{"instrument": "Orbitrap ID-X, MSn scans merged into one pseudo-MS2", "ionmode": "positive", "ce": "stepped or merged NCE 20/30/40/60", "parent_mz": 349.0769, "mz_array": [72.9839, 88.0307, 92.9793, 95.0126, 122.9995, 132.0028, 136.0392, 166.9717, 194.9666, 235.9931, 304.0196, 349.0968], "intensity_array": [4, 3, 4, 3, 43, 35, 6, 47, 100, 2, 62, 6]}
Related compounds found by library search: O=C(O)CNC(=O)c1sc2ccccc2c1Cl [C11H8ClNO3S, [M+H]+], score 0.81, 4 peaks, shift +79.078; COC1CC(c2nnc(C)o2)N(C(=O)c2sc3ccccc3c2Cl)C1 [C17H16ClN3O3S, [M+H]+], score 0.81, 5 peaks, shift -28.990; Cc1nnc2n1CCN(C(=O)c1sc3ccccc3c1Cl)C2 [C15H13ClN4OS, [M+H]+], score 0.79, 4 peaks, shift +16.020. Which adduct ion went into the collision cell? [M+H]+. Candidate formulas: C10H16F3N2O6P (-0.5 ppm), C17H17ClN2O2S (-0.9 ppm), C14H17FO7S (+4.9 ppm); 56 CHNOPSFCl formulas within 5 ppm. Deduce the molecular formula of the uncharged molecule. C17H17ClN2O2S. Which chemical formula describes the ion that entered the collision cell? C17H18ClN2O2S+. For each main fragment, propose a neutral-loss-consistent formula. 304.0196 C15H11ClNO2S+; 194.9666 C9H4ClOS+; 166.9717 C8H4ClS+. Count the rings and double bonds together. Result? 10. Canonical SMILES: CN(C)C(CNC(=O)c1sc2ccccc2c1Cl)c1ccco1. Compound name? 3-chloro-N-[2-(dimethylamino)-2-(2-furyl)ethyl]-1-benzothiophene-2-carboxamide.
